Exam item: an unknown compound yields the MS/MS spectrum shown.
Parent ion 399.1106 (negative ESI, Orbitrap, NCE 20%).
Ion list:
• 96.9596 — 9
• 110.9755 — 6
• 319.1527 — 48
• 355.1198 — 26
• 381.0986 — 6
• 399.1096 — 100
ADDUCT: [M-H]-
NEUTRAL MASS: 400.1192
PRECURSOR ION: C18H23O8S-
FRAGMENTS: 381.0986 C18H21O7S-, 355.1198 C17H23O6S-, 319.1527 C18H23O5-, 96.9596 HO4S-
NEUTRAL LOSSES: H2O (water) to 381.0986; CO2 (carbon dioxide) to 355.1198; O3S (sulfur trioxide) to 319.1527
DIAGNOSTIC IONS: 96.9596 = hydrogen sulfate
FORMULA: C18H24O8S
RDBE: 7
CLASS: Organic acids and derivatives > Organic sulfuric acids and derivatives
GROUPS: lactone; phenol; alcohol; sulfate ester; benzene ring
SMILES: CC1CCCC(O)CCCC=Cc2cc(OS(=O)(=O)O)cc(O)c2C(=O)O1
